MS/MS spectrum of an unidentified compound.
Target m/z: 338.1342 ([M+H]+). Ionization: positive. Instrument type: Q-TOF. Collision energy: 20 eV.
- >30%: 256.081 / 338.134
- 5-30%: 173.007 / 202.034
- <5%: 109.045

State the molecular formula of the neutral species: C16H20FN3O2S
Proposed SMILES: C1CCC(n2cc(C)cn2)CN1S(=O)(=O)c1cc(C)cc(F)c1
